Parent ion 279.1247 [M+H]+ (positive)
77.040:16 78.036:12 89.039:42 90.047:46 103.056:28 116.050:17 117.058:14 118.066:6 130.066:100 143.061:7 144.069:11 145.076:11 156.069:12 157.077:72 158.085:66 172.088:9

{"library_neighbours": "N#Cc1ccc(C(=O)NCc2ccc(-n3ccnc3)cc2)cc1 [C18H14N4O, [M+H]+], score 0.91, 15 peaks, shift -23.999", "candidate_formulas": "C8H16ClFN8 (+1.3 ppm), C16H14N4O (+2.4 ppm), C16H22S2 (+4.1 ppm), C12H22O5S (-4.9 ppm); 22 CHNOPSFCl formulas within 10 ppm", "formula": "C16H14N4O", "fragments": "158.085 C10H10N2+, 157.077 C10H9N2+, 90.047 C7H6+", "smiles": "O=C(NCc1ccc(-n2ccnc2)cc1)c1cccnc1", "instrument": "Bruker timsTOF Pro 2", "collision_energy": "60 eV", "ccs": "177.1"}
